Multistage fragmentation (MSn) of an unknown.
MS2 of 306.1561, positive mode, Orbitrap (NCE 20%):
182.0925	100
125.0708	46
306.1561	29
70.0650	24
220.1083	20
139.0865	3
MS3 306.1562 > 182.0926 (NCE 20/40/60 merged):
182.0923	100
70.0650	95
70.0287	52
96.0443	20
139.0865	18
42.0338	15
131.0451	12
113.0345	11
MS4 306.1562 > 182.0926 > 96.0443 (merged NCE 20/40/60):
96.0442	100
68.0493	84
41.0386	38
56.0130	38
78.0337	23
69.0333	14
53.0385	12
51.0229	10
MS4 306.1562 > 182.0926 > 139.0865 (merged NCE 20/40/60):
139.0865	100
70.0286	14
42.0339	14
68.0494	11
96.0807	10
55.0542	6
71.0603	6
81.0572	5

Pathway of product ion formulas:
C14H20N5O3+ -(C6H8N2O)-> C8H12N3O2+ -(C3H6N2O)-> C5H6NO+
C14H20N5O3+ -(C6H8N2O)-> C8H12N3O2+ -(CHNO)-> C7H11N2O+
{"adduct": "[M+H]+", "formula": "C14H19N5O3", "smiles": "Cc1cc(C)nc(OC2CCN(C(=O)N3CCNC3=O)C2)n1"}
